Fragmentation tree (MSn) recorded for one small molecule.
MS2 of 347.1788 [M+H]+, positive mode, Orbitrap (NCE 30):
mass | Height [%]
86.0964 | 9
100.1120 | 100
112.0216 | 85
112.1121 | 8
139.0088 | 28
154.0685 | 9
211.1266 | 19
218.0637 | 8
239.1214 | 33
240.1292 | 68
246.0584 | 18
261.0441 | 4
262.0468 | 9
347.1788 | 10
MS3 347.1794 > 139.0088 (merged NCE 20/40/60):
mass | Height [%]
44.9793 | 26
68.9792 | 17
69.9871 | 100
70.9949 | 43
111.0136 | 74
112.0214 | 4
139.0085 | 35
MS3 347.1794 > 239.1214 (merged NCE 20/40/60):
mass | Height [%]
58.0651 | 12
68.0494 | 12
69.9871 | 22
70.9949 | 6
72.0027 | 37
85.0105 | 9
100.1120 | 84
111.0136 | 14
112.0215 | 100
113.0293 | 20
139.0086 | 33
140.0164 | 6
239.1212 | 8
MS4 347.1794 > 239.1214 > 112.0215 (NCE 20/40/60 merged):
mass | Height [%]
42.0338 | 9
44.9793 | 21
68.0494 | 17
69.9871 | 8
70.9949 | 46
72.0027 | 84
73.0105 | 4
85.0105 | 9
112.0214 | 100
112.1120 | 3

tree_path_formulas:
C19H27N2O2S+ -(C13H22NO)-> C6H5NOS+
C19H27N2O2S+ -(C7H8O)-> C12H19N2OS+ -(C7H13NO)-> C5H6NS+
- Which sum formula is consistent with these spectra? C19H26N2O2S
- Write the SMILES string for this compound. CCCN(CCC)C(=O)c1sc(COc2ccc(C)cc2)nc1C
- What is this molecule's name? 4-methyl-2-[(4-methylphenoxy)methyl]-N,N-dipropyl-1,3-thiazole-5-carboxamide
